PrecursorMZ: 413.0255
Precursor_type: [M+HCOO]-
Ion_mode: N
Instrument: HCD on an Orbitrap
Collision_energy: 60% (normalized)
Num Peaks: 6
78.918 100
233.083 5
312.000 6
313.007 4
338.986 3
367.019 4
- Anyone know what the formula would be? C17H13BrN4O
- Characteristic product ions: 78.918 = bromide
- What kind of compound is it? Diazanaphthalenes / Benzodiazines
- Classification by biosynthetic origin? Alkaloids; Anthranilic acid alkaloids
- SMILES: C=CC(=O)Nc1ccc2ncnc(Nc3cccc(Br)c3)c2c1
